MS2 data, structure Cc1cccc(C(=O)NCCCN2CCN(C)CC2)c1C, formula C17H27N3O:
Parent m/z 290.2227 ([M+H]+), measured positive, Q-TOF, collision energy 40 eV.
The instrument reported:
# above 30% of base peak
133.065
# 5-30%
105.070 190.123
